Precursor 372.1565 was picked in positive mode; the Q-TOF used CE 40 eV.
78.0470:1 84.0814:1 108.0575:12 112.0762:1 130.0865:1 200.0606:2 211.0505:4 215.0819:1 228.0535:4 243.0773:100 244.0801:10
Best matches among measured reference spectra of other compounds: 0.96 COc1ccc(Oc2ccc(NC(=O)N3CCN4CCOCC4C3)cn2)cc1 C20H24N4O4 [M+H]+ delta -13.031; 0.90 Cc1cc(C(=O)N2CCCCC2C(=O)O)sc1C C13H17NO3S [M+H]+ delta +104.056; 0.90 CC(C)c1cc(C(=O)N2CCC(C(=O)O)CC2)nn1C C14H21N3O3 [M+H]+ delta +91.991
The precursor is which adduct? [M+H]+
What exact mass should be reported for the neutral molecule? 371.1481
Candidate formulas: C19H21N3O5 (+3.0 ppm), C16H25N3O5S (-6.1 ppm), C10H20F3N9OS (+7.7 ppm); 77 CHNOPSFCl formulas within 10 ppm
Write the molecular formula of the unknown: C19H21N3O5
Structure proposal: COc1ccc(Oc2ccc(NC(=O)N3CCCC(C(=O)O)C3)cn2)cc1
